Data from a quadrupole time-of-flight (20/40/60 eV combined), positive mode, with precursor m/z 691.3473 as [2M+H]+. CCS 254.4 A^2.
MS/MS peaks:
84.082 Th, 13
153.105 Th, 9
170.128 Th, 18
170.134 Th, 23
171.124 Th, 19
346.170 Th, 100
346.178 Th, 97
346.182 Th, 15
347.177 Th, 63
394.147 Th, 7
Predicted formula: C18H23N3O4. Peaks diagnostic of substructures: 84.082 = tetrahydropyridinium (piperidine type). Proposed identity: 1-{1-[3-(1,3-dioxaindan-5-yl)propanoyl]piperidin-4-yl}imidazolidin-2-one. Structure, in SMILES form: O=C(CCc1ccc2c(c1)OCO2)N1CCC(N2CCNC2=O)CC1.
